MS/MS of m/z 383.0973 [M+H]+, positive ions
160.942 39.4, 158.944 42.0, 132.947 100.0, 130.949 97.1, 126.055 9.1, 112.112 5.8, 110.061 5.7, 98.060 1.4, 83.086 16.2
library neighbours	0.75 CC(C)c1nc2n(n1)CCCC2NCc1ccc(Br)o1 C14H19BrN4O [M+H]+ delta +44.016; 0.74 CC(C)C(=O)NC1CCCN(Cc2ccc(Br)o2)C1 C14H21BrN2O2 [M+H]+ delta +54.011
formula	C17H23BrN2O3
fragments	158.944 C5H4BrO+, 130.949 C4H4Br+, 126.055 C6H8NO2+, 112.112 C7H14N+, 110.061 C6H8NO+, 83.086 C6H11+
smiles	N1(C2CCCCC2)CC(C(=O)N(C)Cc2ccc(Br)o2)CC1=O
instrument	Bruker timsTOF Pro 2
collision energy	60 eV
ccs	181.0
